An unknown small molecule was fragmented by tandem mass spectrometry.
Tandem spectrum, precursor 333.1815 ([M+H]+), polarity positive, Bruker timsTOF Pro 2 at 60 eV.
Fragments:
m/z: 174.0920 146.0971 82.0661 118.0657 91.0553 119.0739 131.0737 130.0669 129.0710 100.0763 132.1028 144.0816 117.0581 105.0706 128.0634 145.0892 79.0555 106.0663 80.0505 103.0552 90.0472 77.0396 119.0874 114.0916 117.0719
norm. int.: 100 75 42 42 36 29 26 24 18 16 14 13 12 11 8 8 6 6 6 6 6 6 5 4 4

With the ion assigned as [M+H]+, the free molecule has mass 333.1815 - 1.0073 = 332.1742.
For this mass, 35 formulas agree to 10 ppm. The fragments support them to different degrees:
C18H24N2O4 +1.9 ppm, 100%
C16H21FN6O -5.6 ppm, 100%
C14H20N8O2 +9.9 ppm, 100%
Equal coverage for C18H24N2O4 and C14H20N8O2 in the MS/MS; the formula we report is C18H24N2O4 (+1.9 ppm, RDBE 8).
The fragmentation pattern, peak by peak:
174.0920 C11H12NO+, loss of C7H13NO3
146.0971 C10H12N+, loss of C8H13NO4
131.0737 C9H9N+, loss of C9H16NO4
119.0739 C8H9N+, loss of C10H16NO4
118.0657 C8H8N+, loss of C10H17NO4
91.0553 C7H7+, loss of C11H18N2O4; benzyl/tropylium
82.0661 C5H8N+, loss of C13H17NO4
Fragment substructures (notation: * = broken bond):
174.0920 *Cc1cccc(N2CCCC2=O)c1
91.0553 *Cc1cccc(*)c1
Everything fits COC1CC(CO)N(C(=O)Cc2cccc(N3CCCC3=O)c2)C1, a C18H24N2O4 molecule.
No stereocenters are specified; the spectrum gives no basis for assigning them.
